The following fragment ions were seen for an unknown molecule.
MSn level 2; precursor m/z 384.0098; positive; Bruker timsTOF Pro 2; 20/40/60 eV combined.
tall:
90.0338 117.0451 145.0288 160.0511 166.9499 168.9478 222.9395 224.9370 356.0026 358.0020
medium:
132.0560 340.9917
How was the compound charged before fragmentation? [M+H]+
State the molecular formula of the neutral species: C16H10BrN5O2
Which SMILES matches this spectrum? O=C(Nc1cccc(-c2nnn[nH]2)c1)c1cc2cc(Br)ccc2o1
